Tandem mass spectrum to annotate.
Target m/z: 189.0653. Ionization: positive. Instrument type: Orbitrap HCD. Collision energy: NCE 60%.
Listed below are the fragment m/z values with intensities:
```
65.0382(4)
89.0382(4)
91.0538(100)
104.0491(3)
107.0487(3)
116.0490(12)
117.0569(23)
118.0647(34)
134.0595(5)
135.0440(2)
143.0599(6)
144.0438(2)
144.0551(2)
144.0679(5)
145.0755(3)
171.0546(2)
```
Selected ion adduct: [M+H]+. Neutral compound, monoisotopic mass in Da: 188.0586. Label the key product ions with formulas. 144.0679 C9H8N2+, 143.0599 C9H7N2+, 89.0382 C7H5+. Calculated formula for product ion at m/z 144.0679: C9H8N2+. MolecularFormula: C10H8N2O2. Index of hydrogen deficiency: 8. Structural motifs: carboxylic acid, benzene ring, imidazole. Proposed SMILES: O=C(O)c1ccc(-c2cnc[nH]2)cc1. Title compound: 4-(1H-Imidazol-4-yl)benzoic Acid.
